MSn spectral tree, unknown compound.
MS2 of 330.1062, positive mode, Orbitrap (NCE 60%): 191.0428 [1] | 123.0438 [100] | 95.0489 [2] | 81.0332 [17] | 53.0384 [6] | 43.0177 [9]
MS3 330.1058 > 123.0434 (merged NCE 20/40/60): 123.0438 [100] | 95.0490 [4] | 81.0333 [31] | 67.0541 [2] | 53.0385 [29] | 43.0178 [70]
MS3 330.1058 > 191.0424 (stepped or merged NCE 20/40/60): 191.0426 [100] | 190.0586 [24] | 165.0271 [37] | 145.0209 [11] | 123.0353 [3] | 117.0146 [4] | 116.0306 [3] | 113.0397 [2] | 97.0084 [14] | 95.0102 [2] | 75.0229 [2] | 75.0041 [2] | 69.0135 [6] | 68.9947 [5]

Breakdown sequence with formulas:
C14H15F3N3O3+ -(C7H8F3N3O)-> C7H7O2+
C14H15F3N3O3+ -(C7H9NO2)-> C7H6F3N2O+
- So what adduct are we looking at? [M+H]+
- Anyone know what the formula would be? C14H14F3N3O3
- Connectivity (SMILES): Cc1cc(C(=O)NCCn2nc(C(F)(F)F)ccc2=O)c(C)o1
